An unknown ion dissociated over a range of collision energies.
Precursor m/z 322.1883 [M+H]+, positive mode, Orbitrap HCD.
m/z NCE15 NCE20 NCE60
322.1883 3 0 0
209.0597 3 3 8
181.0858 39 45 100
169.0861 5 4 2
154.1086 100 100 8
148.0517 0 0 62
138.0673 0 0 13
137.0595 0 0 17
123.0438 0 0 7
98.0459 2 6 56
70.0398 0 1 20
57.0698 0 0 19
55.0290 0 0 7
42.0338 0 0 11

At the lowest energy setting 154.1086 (C6H12N5+) is the base peak; at the highest, 181.0858 (C10H13O3+) is.
{"fragments": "181.0858 C10H13O3+; 154.1086 C6H12N5+; 137.0595 C8H9O2+; 98.0459 C2H4N5+; 57.0698 C4H9+", "formula": "C15H23N5O3", "smiles": "CCCCn1nnc(NCc2cc(OC)c(OC)c(OC)c2)n1"}
